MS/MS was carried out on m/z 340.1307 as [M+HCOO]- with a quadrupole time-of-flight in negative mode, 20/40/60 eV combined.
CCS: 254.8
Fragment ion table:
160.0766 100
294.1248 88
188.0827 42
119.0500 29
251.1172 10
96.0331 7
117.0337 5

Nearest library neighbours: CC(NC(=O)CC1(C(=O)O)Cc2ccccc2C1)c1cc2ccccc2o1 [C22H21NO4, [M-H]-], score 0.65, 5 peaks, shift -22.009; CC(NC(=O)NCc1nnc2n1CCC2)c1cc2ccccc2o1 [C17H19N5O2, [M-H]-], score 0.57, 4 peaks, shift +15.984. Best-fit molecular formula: C17H17N3O2. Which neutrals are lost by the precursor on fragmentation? CH2O2 (formic acid from the adduct) to 294.1248. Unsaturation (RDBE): 11. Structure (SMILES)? CC(NC(=O)NCc1cccnc1)c1cc2ccccc2o1. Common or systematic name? 3-[1-(1-benzofuran-2-yl)ethyl]-1-[(pyridin-3-yl)methyl]urea.
